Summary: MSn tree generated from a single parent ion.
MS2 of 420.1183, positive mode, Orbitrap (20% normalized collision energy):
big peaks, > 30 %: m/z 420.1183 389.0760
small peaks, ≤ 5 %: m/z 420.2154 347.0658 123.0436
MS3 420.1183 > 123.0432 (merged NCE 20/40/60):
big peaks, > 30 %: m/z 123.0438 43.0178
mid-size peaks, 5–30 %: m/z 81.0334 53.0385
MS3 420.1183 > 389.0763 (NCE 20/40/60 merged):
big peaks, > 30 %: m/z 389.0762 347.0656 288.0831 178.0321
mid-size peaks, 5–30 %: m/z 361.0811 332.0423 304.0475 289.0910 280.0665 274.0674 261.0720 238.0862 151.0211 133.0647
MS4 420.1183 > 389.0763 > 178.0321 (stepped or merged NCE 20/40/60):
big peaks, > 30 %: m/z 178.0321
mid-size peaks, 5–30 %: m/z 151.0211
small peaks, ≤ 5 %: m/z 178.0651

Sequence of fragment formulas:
C20H20F2N3O3S+ -(CH5N)-> C19H15F2N2O3S+
adduct	[M+H]+
formula	C20H19F2N3O3S
smiles	CNC(=O)CSc1ncc(-c2ccc(OC)cc2)n1-c1ccc(OC(F)F)cc1
